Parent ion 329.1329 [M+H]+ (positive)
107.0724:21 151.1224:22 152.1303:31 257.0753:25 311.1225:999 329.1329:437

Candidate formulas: C15H21FN2O3S (-0.2 ppm), C14H23ClF2O4 (+1.0 ppm), C16H25O3PS (-1.8 ppm); 28 CHNOPSFCl formulas within 5 ppm. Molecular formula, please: C15H21FN2O3S. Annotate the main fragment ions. 311.1225 C15H20FN2O2S+; 152.1303 C9H16N2+. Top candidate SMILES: O=S(=O)(c1cccc(F)c1)N1CCN(CC(O)C2CC2)CC1. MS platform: Orbitrap ID-X. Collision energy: 20% (normalized).
